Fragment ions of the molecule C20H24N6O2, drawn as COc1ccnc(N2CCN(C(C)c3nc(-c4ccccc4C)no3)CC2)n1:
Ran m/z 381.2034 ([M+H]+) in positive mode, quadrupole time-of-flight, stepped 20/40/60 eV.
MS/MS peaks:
95.0607;0.026 | 96.0812;0.029 (C6H10N+) | 109.0400;0.044 (C5H5N2O+) | 126.0667;0.026 (C5H8N3O+) | 152.0824;0.488 (C7H10N3O+) | 178.0981;0.612 (C9H12N3O+) | 221.1405;1.000 (C11H17N4O+) | 381.2040;0.064 (C20H25N6O2+)
Ion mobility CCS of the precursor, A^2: 185.9
